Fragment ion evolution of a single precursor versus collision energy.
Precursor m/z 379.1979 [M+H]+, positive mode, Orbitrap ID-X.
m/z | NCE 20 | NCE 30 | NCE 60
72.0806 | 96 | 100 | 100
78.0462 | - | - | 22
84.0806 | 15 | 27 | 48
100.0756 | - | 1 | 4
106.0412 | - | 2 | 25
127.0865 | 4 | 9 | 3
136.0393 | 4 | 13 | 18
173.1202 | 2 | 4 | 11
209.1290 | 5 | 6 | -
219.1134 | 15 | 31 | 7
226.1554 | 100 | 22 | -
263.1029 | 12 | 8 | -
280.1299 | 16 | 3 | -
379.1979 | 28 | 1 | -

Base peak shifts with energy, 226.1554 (C11H20N3O2+) first, then 72.0806 (C4H10N+) at the top of the ramp.
1. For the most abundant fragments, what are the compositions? 280.1299 C13H18N3O4+, 263.1029 C13H15N2O4+, 226.1554 C11H20N3O2+, 219.1134 C12H15N2O2+, 136.0393 C7H6NO2+, 106.0412 C7H6O+, 84.0806 C5H10N+, 78.0462 C6H6+
2. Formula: C18H26N4O5
3. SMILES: NC(CCCCNC(=O)OCc1ccc([N+](=O)[O-])cc1)C(=O)N1CCCC1
